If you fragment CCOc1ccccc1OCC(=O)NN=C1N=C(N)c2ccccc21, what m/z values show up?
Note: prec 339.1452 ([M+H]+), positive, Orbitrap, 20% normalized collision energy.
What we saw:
+ (below 5%): m/z 322.1183 [C18H16N3O3+]	151.0753 [C9H11O2+]	321.1342 [C18H17N4O2+]	185.0583 [C10H7N3O+]	146.0712 [C8H8N3+]
++ (5-30%): m/z 161.0821 [C8H9N4+]	201.0769 [C10H9N4O+]	202.0848 [C10H10N4O+]	158.0712 [C9H8N3+]	159.0790 [C9H9N3+]
+++ (above 30% of base peak): m/z 339.1447 [C18H19N4O3+]	173.0822 [C9H9N4+]
